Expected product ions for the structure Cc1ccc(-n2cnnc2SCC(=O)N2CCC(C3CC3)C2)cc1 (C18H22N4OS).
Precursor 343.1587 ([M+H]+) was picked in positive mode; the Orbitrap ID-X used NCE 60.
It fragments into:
#Mass,Relative,ion
55.0290,54,
110.0963,4,C7H12N+
112.1120,7,C7H14N+
118.0650,4,C8H8N+
142.0651,11,
145.0759,15,
146.0838,24,
150.0370,91,C8H8NS+
156.0840,11,C8H14NS+
160.0749,4,
160.0869,14,C9H10N3+
161.0708,5,
171.0790,9,
177.0480,23,
204.0589,100,C10H10N3S+
232.0538,27,C11H10N3OS+
